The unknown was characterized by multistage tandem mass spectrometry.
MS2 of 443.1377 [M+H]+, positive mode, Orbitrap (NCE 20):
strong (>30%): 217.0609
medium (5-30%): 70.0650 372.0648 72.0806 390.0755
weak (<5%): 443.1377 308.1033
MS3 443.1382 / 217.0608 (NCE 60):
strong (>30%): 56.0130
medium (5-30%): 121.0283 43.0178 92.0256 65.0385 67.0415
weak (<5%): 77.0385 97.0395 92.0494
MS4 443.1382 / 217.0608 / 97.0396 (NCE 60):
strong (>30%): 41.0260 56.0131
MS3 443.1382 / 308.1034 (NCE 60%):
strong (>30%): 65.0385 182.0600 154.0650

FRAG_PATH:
C21H23N4O5S+, minus C10H14N2O2S gives C11H9N2O3+, minus C7H4O2 gives C4H5N2O+
C21H23N4O5S+, minus C4H9NO2S gives C17H14N3O3+
1. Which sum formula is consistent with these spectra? C21H22N4O5S
2. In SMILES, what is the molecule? Cc1nc(COc2ccc(C(=O)Nc3ccc(S(=O)(=O)N(C)C4CC4)cc3)cc2)no1
